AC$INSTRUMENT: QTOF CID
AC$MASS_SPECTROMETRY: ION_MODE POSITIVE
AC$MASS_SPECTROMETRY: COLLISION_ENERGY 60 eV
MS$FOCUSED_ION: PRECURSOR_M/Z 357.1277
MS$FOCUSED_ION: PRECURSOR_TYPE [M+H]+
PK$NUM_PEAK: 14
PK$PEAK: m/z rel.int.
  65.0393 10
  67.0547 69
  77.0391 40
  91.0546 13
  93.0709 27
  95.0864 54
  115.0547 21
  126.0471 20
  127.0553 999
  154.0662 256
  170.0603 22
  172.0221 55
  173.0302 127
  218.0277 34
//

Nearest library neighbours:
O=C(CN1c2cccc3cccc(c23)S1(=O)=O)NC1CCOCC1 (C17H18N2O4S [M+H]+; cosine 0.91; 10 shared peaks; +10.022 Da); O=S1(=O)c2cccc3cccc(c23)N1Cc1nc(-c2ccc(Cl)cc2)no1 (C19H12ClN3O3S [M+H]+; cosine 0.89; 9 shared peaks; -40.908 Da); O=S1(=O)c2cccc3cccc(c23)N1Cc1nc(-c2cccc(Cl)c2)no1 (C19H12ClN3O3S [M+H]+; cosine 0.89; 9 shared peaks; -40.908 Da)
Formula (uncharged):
C19H20N2O3S
Telltale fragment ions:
77.0391 = phenyl
Give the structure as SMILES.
O=C(CN1c2cccc3cccc(c23)S1(=O)=O)NC(C1CC1)C1CC1
